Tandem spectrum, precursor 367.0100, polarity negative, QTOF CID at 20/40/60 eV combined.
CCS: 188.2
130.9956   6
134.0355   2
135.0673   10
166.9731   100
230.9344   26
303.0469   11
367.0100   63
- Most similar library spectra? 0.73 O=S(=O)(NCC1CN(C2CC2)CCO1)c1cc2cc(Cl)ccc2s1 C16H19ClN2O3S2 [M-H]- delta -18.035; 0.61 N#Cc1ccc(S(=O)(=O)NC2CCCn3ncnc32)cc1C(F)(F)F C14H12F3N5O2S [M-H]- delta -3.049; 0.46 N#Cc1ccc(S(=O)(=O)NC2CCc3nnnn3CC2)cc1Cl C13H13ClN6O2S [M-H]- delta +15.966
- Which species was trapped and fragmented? [M-H]-
- Deduce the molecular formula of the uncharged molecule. C14H13ClN4O2S2
- Annotate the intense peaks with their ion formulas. 230.9344 C8H4ClO2S2-; 166.9731 C8H4ClS-; 135.0673 C6H7N4-
- Structure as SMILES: O=S(=O)(NC1CCCn2ncnc21)c1csc2ccc(Cl)cc12
